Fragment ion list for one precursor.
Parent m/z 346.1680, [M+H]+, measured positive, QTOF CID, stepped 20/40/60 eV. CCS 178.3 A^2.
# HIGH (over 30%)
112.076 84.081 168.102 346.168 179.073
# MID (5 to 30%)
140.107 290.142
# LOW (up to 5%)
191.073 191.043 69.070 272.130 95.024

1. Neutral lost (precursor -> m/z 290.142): C3H4O
2. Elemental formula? C17H20FN5O2
3. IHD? 10
4. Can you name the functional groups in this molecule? amide, benzene ring, piperidine, aryl fluoride
5. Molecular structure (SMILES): CCC(=O)N1CCCC(C(=O)Nc2nc(-c3ccccc3F)n[nH]2)C1
